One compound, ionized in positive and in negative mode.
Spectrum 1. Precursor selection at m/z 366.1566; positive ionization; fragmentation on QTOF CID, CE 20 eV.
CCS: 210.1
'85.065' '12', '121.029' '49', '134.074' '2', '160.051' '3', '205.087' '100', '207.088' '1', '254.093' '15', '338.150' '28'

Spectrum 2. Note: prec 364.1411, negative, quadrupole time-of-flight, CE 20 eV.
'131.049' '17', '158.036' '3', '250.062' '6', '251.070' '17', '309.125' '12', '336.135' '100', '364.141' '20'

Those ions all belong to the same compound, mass 365.1493 from 366.1566 as [M+H]+; 365.1484 from 364.1411 as [M-H]-.
Formula	C19H19N5O3
Fragments	from the [M+H]+ precursor, 205.087 C12H13O3+, 121.029 C7H5O2+, 85.065 C5H9O+
Name	4-[(oxolan-2-yl)methoxy]-N-[4-(1H-1,2,3,4-tetrazol-1-yl)phenyl]benzamide
Smiles	O=C(Nc1ccc(-n2cnnn2)cc1)c1ccc(OCC2CCCO2)cc1
